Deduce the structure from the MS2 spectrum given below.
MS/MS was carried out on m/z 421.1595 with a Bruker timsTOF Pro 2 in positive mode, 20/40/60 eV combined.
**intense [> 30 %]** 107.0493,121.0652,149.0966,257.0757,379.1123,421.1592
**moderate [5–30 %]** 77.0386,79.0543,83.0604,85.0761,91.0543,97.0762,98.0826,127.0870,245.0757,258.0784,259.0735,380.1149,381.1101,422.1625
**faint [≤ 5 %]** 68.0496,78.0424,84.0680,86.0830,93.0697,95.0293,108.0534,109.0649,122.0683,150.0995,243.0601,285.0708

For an [M+H]+ ion, the uncharged species has mass 421.1595 - 1.0073 = 420.1522 Da.
formula_candidates=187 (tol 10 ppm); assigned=C21H25FN2O4S; error=+0.8 ppm; rdbe=10
With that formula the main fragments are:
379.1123 C18H20FN2O4S+, loss of propene (C3H6)
257.0757 C11H14FN2O2S+, loss of C10H12O2
149.0966 C10H13O+, loss of C11H13FN2O3S
121.0652 C8H9O+, loss of C13H17FN2O3S
107.0493 C7H7O+, loss of C14H19FN2O3S
91.0543 C7H7+, loss of C14H19FN2O4S; benzyl/tropylium
77.0386 C6H5+, loss of C15H21FN2O4S; phenyl
Solution: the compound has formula C21H25FN2O4S and SMILES CC(C)c1ccccc1OCC(=O)N1CCN(S(=O)(=O)c2ccc(F)cc2)CC1.
Isomers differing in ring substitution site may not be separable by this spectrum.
